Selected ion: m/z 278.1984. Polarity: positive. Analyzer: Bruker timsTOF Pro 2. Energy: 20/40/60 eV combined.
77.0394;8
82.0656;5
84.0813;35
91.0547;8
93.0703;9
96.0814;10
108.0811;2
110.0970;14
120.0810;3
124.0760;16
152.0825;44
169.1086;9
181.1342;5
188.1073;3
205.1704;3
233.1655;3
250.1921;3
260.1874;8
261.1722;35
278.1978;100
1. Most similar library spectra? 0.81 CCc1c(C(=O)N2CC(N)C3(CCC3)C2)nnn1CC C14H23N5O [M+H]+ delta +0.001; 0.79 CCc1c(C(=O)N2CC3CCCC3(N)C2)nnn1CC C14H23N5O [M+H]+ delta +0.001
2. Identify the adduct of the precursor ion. [M+H]+
3. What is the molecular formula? C14H23N5O
4. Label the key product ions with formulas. 261.1722 C14H21N4O+, 152.0825 C7H10N3O+, 124.0760 C7H10NO+, 110.0970 C7H12N+, 84.0813 C5H10N+
5. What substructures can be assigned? amide; primary amine
6. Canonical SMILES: CCc1c(C(=O)NC2CC(N)C23CCC3)nnn1CC
7. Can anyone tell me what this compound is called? N-{3-aminospiro[3.3]heptan-1-yl}-1,5-diethyl-1H-1,2,3-triazole-4-carboxamide
